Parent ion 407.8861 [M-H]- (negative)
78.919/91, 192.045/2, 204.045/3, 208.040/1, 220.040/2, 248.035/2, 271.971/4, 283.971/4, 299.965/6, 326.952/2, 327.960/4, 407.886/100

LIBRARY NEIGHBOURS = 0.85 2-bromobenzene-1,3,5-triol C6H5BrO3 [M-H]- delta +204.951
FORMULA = C15H9Br2NO3
PRECURSOR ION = C15H8Br2NO3-
NEUTRAL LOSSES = BrH (hydrogen bromide) to 327.960
RDBE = 11
GROUPS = lactam, phenol, benzene ring, aryl bromide
NAME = LC3-mHTT-IN-AN1
SMILES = O=C1Nc2ccc(Br)cc2C1=Cc1cc(O)c(O)c(Br)c1
INSTRUMENT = Orbitrap ID-X
COLLISION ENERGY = merged NCE 20/45/60
